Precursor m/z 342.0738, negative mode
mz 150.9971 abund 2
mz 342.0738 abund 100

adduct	[M-H]-
candidate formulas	C17H17N3OS2 (-0.7 ppm), C9H18F4NO6P (+0.8 ppm), C10H19Cl2N5O4 (-1.0 ppm); 45 CHNOPSFCl formulas within 5 ppm
formula	C17H17N3OS2
precursor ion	C17H16N3OS2-
smiles	CC(C)(C)c1ccc(-c2nnc(NC(=O)c3cccs3)s2)cc1
name	N-[5-(4-tert-butylphenyl)-1,3,4-thiadiazol-2-yl]thiophene-2-carboxamide
instrument	Orbitrap ID-X
collision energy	20% (normalized)
